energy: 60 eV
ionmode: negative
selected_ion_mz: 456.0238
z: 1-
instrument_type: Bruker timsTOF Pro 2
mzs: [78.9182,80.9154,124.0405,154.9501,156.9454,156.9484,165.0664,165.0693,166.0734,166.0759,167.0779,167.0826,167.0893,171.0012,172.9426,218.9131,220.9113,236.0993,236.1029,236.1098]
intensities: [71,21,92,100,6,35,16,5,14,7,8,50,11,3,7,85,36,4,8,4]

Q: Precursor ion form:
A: [M-H]-
Q: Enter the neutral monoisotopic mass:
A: 457.0307
Q: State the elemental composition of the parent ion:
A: C17H19BrN3O5S-
Q: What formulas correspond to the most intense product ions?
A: 218.9131 C6H4BrO2S-, 167.0826 C8H11N2O2-, 154.9501 C6H4Br-, 124.0405 C6H6NO2-, 78.9182 Br-
Q: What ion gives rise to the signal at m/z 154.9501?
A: C6H4Br-
Q: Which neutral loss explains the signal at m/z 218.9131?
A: C11H15N3O3
Q: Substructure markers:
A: 78.9182 = bromide
Q: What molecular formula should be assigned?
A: C17H20BrN3O5S
Q: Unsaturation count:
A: 9
Q: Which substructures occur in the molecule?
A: amide; imide; sulfonamide; benzene ring; pyrrolidine; aryl bromide
Q: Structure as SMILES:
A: C1N(C(=O)CN(C)S(=O)(=O)c2ccc(Br)cc2)CC2(C)C(=O)NC(=O)C12C
